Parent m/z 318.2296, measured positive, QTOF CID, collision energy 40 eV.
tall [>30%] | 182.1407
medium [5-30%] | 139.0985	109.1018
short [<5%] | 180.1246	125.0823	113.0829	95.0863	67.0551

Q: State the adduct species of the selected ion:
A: [M+H]+
Q: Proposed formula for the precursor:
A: C17H28N5O+
Q: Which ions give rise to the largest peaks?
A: 182.1407 C8H16N5+; 139.0985 C6H11N4+; 109.1018 C8H13+
Q: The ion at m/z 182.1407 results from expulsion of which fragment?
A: C9H12O
Q: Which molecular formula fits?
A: C17H27N5O
Q: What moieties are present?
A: amide; piperazine
Q: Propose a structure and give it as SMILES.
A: Cc1nnc(N2CCN(C(=O)CC3CC4CCC3C4)CC2)n1C
